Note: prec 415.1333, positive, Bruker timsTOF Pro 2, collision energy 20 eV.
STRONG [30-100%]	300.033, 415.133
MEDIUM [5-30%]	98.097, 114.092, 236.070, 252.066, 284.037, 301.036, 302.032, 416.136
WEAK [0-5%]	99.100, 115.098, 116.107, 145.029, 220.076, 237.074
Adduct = [M+H]+
Neutral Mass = 414.1249
Precursor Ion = C21H23N2O5S+
Formula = C21H22N2O5S
Smiles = CC1CN(S(=O)(=O)c2ccc(NC(=O)c3cc4ccccc4o3)cc2)CC(C)O1
Name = N-{4-[(2,6-dimethylmorpholin-4-yl)sulfonyl]phenyl}-1-benzofuran-2-carboxamide
